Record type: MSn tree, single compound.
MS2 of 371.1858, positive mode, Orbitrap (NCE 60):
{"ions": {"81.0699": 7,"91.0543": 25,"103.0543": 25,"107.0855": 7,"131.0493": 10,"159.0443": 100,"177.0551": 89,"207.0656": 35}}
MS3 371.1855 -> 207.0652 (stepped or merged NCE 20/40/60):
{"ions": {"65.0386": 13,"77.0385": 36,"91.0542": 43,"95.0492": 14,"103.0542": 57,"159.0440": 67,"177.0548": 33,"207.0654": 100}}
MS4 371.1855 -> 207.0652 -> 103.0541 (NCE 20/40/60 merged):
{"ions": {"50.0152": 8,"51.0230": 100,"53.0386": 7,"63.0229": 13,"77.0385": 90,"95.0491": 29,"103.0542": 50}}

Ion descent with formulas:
C22H27O5+ -(C11H16O)-> C11H11O4+ -(C3H4O4)-> C8H7+
ADDUCT: [M+H-H2O]+
FORMULA: C22H28O6
CLASS: Terpene lactones
SMILES: COc1c(C)c2c(c(O)c1CC=C(C)CCC=C(C)CCC(=O)O)C(=O)OC2
NAME: Mycophenolic acid IV
